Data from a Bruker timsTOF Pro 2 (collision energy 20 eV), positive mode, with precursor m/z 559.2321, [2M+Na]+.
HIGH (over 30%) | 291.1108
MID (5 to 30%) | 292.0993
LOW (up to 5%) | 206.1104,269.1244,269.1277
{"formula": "C16H16N2O2", "fragments": "291.1108 C16H16N2NaO2+"}
